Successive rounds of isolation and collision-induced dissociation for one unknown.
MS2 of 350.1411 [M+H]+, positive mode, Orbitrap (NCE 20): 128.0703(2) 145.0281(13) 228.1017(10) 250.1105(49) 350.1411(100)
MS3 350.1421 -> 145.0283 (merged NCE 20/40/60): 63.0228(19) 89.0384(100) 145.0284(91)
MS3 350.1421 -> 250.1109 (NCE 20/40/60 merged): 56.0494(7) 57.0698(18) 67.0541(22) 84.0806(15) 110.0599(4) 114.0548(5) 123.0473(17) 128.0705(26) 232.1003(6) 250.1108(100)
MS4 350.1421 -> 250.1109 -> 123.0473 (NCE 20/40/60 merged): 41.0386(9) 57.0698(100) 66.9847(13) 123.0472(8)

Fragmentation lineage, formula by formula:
C18H24NO4S+ -(C9H19NO2S)-> C9H5O2+
Q: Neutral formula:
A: C18H23NO4S
Q: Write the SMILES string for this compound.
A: CC(C)CS(=O)(=O)C1CCCN(C(=O)c2cc3ccccc3o2)C1
